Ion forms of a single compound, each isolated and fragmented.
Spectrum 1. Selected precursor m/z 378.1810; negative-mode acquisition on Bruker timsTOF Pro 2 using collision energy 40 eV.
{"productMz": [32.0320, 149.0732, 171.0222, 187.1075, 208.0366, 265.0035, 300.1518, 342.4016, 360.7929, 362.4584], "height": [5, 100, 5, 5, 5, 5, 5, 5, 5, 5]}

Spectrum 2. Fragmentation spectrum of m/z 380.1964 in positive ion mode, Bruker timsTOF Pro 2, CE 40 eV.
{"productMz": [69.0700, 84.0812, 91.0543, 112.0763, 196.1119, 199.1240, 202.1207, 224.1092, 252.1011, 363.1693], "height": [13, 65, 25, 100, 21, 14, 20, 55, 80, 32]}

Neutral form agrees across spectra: 379.1883 from 378.1810 as [M-H]-; 379.1891 from 380.1964 as [M+H]+.
{"formula": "C22H25N3O3", "fragments": "from the [M+H]+ precursor, 363.1693 C22H23N2O3+, 202.1207 C13H16NO+, 112.0763 C6H10NO+, 91.0543 C7H7+, 84.0812 C5H10N+", "smiles": "c1cc(C(N)=O)cc(NC(=O)C2CCCN(C(=O)Cc3ccccc3)C2)c1C"}
